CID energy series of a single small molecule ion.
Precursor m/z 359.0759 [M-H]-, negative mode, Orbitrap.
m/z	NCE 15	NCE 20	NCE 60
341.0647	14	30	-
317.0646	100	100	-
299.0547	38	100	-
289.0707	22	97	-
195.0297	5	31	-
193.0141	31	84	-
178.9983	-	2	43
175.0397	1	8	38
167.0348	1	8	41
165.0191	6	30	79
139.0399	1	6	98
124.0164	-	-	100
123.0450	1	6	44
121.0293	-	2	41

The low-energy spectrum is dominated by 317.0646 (C16H13O7-), the high-energy spectrum by 124.0164 (C6H4O3-).
Main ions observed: 341.0647 C18H13O7-; 317.0646 C16H13O7-; 299.0547 C16H11O6-; 289.0707 C15H13O6-; 195.0297 C9H7O5-; 193.0141 C9H5O5-; 175.0397 C10H7O3-; 167.0348 C8H7O4-
Formula: C18H16O8
Identify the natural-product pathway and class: Shikimates and Phenylpropanoids > Flavonoids > Dihydroflavonols
Which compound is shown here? 3-O-acetylpadmatin
Q: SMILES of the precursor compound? COc1cc(O)c2c(c1)OC(c1ccc(O)c(O)c1)C(OC(C)=O)C2=O
Known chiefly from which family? Asteraceae
